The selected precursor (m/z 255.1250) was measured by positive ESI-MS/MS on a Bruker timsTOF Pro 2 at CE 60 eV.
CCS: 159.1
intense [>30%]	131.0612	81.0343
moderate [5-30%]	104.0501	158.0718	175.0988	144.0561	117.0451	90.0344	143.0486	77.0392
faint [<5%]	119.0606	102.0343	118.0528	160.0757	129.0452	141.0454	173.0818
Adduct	[M+H]+
Neutral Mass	254.1168
Precursor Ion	C14H15N4O+
Fragments	175.0988 C9H11N4+; 158.0718 C9H8N3+; 144.0561 C8H6N3+; 131.0612 C8H7N2+; 129.0452 C8H5N2+; 81.0343 C5H5O+; 77.0392 C6H5+
Diagnostic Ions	77.0392 = phenyl
Formula	C14H14N4O
Rdbe	10
Groups	aniline nitrogen, benzene ring, furan, pyrimidine
Smiles	CNc1nc(NCc2ccco2)c2ccccc2n1
